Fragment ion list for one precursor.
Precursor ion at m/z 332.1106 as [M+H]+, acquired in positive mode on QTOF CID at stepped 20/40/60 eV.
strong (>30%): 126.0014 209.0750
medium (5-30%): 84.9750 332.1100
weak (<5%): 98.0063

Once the [M+H]+ adduct is accounted for, M = 332.1106 - 1.0073 = 331.1033 Da.
There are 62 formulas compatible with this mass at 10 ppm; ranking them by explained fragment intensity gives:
C13H19ClFN5S -0.1 ppm, 100%
C8H16F3N7O2S -1.5 ppm, 100%
C13H21N3O3S2 +2.7 ppm, 100%
Fragment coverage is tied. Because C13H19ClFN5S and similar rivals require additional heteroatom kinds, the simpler C13H21N3O3S2 is chosen (+2.7 ppm; RDBE 5).
Fragment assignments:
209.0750 C10H13N2OS+, loss of C3H9NO2S
126.0014 C5H4NOS+, loss of C8H18N2O2S
Possible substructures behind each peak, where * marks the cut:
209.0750 *C1CCN(C(=O)c2csnc2C)CC1
126.0014 *C(=O)c1csnc1C
This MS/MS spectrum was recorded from CCS(=O)(=O)N(C)C1CCN(C(=O)c2csnc2C)CC1, which has the formula C13H21N3O3S2.
Caveat: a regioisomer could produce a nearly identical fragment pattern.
